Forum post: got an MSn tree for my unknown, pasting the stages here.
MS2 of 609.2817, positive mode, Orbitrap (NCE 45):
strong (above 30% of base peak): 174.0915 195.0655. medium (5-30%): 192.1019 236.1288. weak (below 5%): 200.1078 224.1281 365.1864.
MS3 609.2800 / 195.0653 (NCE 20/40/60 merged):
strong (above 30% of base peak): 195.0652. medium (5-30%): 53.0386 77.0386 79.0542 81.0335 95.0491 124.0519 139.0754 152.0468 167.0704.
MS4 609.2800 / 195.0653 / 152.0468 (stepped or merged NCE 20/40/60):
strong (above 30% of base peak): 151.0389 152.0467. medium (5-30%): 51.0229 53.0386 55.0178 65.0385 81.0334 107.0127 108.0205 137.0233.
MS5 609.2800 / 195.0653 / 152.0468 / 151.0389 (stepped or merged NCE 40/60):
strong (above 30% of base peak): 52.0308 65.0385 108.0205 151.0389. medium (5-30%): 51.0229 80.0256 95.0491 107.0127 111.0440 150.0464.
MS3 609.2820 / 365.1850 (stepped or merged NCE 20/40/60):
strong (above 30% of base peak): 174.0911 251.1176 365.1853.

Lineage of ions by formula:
C33H41N2O9+, minus C23H30N2O5 gives C10H11O4+, minus C2H3O gives C8H8O3+, minus H gives C8H7O3+
C33H41N2O9+, minus C11H16O6 gives C22H25N2O3+
ADDUCT: [M+H]+
FORMULA: C33H40N2O9
CLASS: Alkaloids and derivatives / Yohimbine alkaloids
NAME: reserpine
SMILES: COC(=O)C1C2CC3c4[nH]c5cc(OC)ccc5c4CCN3CC2CC(OC(=O)c2cc(OC)c(OC)c(OC)c2)C1OC
